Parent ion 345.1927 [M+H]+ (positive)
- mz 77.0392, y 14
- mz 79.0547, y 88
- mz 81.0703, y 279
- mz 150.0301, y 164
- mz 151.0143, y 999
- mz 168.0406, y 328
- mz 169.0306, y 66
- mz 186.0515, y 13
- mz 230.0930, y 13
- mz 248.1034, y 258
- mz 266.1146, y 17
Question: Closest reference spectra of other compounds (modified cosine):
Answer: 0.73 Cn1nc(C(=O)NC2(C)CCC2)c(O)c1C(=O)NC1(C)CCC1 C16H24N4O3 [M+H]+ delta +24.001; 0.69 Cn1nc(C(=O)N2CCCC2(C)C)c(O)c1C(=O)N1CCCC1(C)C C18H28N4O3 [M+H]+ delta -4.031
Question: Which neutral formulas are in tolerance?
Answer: C18H24N4O3 (+1.7 ppm), C14H29FO8 (+2.3 ppm), C15H28ClF3N2O (+3.5 ppm), C12H26F2N4O5 (-4.9 ppm), C18H24F4N2 (-6.2 ppm); 43 CHNOPSFCl formulas within 10 ppm
Question: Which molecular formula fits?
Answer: C18H24N4O3
Question: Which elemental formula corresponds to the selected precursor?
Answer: C18H25N4O3+
Question: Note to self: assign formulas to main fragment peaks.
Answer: 168.0406 C6H6N3O3+, 151.0143 C6H3N2O3+, 81.0703 C6H9+
Question: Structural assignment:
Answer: Cn1nc(C(=O)NC2CC=CCC2)c(O)c1C(=O)NC1CC=CCC1
Question: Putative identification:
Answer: N3,N5-bis(cyclohex-3-en-1-yl)-4-hydroxy-1-methyl-1H-pyrazole-3,5-dicarboxamide
Question: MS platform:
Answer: Bruker timsTOF Pro 2
Question: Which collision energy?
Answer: 40 eV
Question: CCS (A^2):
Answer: 189.1
